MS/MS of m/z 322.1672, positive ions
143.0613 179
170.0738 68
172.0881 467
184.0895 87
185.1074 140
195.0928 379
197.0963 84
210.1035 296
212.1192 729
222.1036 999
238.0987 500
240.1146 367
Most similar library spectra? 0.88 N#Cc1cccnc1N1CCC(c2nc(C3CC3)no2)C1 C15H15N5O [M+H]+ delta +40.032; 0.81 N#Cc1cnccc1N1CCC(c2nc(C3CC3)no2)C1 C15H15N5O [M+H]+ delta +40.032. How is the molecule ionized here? [M+H]+. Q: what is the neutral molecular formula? C18H19N5O. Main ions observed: 240.1146 C14H14N3O+, 238.0987 C14H12N3O+, 212.1192 C13H14N3+, 210.1035 C13H12N3+, 195.0928 C13H11N2+, 185.1074 C12H13N2+, 172.0881 C10H10N3+, 143.0613 C9H7N2+. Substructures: nitrile, pyridine, pyrrolidine. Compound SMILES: N#Cc1cc2c(nc1N1CCC(c3nc(C4CC4)no3)C1)CCC2. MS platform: Bruker timsTOF Pro 2. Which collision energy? 40 eV. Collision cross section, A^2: 178.1.
